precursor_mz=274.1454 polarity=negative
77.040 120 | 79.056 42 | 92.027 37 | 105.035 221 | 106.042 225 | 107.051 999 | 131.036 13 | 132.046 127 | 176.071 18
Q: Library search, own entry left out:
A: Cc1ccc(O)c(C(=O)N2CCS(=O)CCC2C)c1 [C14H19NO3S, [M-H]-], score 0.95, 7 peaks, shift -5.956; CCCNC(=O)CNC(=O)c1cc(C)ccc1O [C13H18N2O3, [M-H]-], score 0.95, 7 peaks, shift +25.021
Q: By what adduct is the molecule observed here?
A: [M-H]-
Q: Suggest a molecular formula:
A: C16H21NO3
Q: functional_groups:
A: amide, phenol, benzene ring
Q: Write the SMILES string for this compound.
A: Cc1ccc(O)c(C(=O)NC2CCOC(C3CC3)C2)c1
Q: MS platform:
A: Bruker timsTOF Pro 2
Q: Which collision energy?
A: 60 eV
Q: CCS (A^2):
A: 171.4
